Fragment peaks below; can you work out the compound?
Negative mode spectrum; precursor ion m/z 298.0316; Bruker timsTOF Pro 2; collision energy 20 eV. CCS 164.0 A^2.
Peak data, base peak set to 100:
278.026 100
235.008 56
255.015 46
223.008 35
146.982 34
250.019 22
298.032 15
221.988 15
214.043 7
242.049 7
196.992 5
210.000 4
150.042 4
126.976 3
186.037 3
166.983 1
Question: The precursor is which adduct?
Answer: [M-H]-
Question: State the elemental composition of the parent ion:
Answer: C11H7ClF2N5O-
Question: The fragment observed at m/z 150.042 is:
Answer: C5H4N5O-
Question: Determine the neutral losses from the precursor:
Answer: FH (hydrogen fluoride) to 278.026
Question: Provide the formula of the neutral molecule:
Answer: C11H8ClF2N5O
Question: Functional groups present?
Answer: amide; benzene ring; aryl fluoride; aryl chloride
Question: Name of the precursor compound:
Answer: 4-chloro-2,5-difluoro-N-[1-(1H-1,2,3,4-tetrazol-5-yl)cyclopropyl]benzamide
Question: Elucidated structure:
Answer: O=C(NC1(c2nnn[nH]2)CC1)c1cc(F)c(Cl)cc1F
